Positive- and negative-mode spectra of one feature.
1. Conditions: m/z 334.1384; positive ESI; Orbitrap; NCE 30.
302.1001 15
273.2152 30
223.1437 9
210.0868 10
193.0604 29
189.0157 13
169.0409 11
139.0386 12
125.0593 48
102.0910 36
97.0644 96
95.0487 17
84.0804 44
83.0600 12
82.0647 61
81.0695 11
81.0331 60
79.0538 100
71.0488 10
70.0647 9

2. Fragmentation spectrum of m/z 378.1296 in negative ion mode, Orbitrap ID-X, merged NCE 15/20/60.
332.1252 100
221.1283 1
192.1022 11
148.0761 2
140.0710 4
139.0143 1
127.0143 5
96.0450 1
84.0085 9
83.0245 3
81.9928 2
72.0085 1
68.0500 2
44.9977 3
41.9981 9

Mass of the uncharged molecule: 333.1311 from 334.1384 as [M+H]+; 333.1314 from 378.1296 as [M+HCOO]-.
Elemental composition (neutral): C16H19N3O5
What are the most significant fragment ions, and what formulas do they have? from the [M+HCOO]- precursor, 332.1252 C16H18N3O5-, 192.1022 C11H14NO2-, 127.0143 C4H3N2O3-, 84.0085 C3H2NO2-, 41.9981 CNO-
Predicted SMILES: O=C(NC1C2CN(C(=O)c3coc(=O)[nH]3)CC21)C1CC2CCC1O2
